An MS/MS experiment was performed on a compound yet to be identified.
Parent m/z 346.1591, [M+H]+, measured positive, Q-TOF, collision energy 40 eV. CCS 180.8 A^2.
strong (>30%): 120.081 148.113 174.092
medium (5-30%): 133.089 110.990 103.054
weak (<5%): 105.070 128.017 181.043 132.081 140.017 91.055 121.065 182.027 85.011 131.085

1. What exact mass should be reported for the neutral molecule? 345.1511
2. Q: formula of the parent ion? C18H24N3O2S+
3. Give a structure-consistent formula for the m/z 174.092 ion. C11H12NO+
4. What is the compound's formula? C18H23N3O2S
5. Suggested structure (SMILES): CN(C)CC(NC(=O)CCNC(=O)c1ccsc1)c1ccccc1
6. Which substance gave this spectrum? N-[2-(dimethylamino)-1-phenylethyl]-3-[(thiophen-3-yl)formamido]propanamide
